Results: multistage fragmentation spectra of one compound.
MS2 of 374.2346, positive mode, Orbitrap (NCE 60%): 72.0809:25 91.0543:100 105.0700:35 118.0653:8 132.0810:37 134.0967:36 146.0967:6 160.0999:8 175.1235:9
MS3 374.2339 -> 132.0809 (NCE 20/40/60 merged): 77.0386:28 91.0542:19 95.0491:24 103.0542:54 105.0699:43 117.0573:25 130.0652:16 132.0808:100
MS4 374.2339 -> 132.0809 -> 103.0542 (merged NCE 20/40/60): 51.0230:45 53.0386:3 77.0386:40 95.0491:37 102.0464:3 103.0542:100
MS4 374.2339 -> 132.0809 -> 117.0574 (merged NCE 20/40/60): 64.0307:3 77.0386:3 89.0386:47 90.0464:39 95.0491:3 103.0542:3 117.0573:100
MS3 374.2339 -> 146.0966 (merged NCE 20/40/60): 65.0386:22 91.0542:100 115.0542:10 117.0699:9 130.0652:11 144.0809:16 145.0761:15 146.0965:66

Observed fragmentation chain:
C23H28N5+ -(C14H18N4)-> C9H10N+ -(CH3N)-> C8H7+
C23H28N5+ -(C14H18N4)-> C9H10N+ -(CH3)-> C8H7N+
C23H28N5+ -(C13H16N4)-> C10H12N+
Q: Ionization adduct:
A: [M+H]+
Q: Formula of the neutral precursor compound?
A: C23H27N5
Q: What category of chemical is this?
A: Organoheterocyclic compounds > Azoles > Pyrazoles
Q: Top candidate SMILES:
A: Cc1nn(-c2ccccc2)c(C)c1C=NN1CCN(Cc2ccccc2)CC1
Q: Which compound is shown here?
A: SANT-1
